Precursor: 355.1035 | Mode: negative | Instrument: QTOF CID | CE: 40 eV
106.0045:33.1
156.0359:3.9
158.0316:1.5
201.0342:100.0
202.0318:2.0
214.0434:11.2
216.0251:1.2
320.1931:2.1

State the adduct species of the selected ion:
[M-H]-
What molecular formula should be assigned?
C18H17FN4OS
Main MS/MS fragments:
214.0434 C11H8N3S-; 106.0045 C4N3O-
Structural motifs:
tertiary amine, nitrile, benzene ring, thiophene, aryl fluoride
Structure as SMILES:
c1ccc(C(CNc2oc(-c3ccccc3F)nc2C#N)N(C)C)s1
